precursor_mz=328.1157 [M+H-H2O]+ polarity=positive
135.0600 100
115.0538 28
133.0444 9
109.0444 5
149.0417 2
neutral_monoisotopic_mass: 345.1199
So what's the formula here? C19H20FNO2S
Best-matching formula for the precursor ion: C19H19FNOS+
Hallmark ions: 109.0444 = fluorobenzyl
Can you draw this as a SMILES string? O=C(NCC1(O)CCCc2sccc21)C1(c2ccc(F)cc2)CC1
Instrument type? Orbitrap ID-X
Which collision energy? 60% (normalized)
